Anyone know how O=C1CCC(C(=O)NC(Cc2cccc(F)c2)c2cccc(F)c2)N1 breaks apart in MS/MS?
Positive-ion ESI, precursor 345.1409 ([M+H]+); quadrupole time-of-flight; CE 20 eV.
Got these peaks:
moz = [84.045,129.066,197.076,217.083,345.138];
height = [0.30,0.60,0.02,1.00,0.04];
ann = ["C4H6NO+","C5H9N2O2+","C14H10F+","C14H11F2+","C19H19F2N2O2+"]
CCS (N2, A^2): 181.3
